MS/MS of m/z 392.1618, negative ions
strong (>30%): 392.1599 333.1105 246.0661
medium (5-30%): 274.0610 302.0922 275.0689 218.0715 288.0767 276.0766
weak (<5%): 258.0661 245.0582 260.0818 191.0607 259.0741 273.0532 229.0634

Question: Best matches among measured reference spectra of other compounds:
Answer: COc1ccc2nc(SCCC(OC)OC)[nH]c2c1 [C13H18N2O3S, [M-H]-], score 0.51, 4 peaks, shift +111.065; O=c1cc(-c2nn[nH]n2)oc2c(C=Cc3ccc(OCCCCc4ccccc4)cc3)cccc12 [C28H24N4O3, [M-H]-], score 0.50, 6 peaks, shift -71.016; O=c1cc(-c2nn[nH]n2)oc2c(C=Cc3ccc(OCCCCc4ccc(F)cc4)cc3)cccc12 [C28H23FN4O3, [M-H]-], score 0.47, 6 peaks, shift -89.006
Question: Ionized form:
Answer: [M-H]-
Question: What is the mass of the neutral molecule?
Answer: 393.1689
Question: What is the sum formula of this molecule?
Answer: C22H23N3O4
Question: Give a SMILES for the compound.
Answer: c1(Nc2cccc(C#C)c2)ncnc2cc(OCCOC)c(OCCOC)cc12
Question: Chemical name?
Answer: Erlotinib
Question: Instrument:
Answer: Orbitrap ID-X
Question: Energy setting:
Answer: NCE 20/30/60 merged
